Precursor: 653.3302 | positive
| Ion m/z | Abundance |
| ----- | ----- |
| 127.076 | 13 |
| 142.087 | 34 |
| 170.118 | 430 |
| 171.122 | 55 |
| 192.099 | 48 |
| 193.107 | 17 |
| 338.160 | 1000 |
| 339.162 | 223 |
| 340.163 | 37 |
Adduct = [2M+Na]+
Neutral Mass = 315.1695
Formula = C16H21N5O2
Fragments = 338.160 C16H21N5NaO2+, 170.118 C9H16NO2+, 142.087 C7H12NO2+
Smiles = CCOC(=O)C1CCCN(Cc2nnnn2-c2ccccc2)C1
Name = ethyl 1-[(1-phenyl-1H-1,2,3,4-tetrazol-5-yl)methyl]piperidine-3-carboxylate
Instrument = Bruker timsTOF Pro 2
Collision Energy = stepped 20/40/60 eV
Ccs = 249.8
